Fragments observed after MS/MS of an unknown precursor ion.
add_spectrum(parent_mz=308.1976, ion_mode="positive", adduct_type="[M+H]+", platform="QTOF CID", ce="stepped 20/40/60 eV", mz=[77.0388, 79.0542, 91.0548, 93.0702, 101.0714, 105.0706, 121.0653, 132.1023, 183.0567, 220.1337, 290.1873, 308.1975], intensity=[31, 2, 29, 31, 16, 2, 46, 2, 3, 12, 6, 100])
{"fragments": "290.1873 C16H24N3O2+; 220.1337 C13H18NO2+; 121.0653 C8H9O+; 101.0714 C4H9N2O+; 93.0702 C7H9+; 91.0548 C7H7+; 77.0388 C6H5+", "formula": "C16H25N3O3", "groups": "amide; alcohol; tertiary amine; benzene ring; morpholine", "smiles": "CN(CC(N)=O)CC1CN(Cc2ccc(CO)cc2)CCO1"}
